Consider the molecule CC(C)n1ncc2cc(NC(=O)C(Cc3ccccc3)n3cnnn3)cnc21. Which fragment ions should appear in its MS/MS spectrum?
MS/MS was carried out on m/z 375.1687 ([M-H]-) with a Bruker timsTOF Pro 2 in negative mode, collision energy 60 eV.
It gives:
    mz:261.0768 ab:0.17 C15H9N4O-
    mz:200.0939 ab:0.42 C10H10N5-
    mz:171.0301 ab:0.11
    mz:159.0309 ab:0.41 C7H3N4O-
    mz:157.0391 ab:0.45
    mz:143.0604 ab:0.05 C9H7N2-
    mz:132.0438 ab:1.00
    mz:69.0205 ab:0.32 CHN4-
Collision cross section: 195.6
